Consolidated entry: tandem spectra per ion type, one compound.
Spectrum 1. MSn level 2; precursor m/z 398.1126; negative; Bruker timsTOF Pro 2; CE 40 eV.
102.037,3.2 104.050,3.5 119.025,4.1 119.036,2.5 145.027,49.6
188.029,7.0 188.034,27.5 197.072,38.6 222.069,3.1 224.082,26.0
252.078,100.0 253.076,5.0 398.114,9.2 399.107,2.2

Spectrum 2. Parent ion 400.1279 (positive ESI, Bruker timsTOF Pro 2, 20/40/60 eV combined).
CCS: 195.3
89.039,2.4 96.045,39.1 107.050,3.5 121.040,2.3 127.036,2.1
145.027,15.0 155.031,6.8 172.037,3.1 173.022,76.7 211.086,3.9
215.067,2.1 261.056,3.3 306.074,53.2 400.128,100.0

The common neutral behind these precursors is 399.1199 from 398.1126 as [M-H]-; 399.1206 from 400.1279 as [M+H]+.
{"formula": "C21H16F3N3O2", "fragments": "from the [M-H]- precursor, 252.078 C14H10N3O2-; 224.082 C13H10N3O-; 197.072 C12H9N2O-; 188.034 C8H5F3NO-; 145.027 C7H4F3-", "smiles": "O=C(NCc1cccc(C(=O)Nc2ccncc2)c1)c1cccc(C(F)(F)F)c1", "name": "N-({3-[(pyridin-4-yl)carbamoyl]phenyl}methyl)-3-(trifluoromethyl)benzamide"}
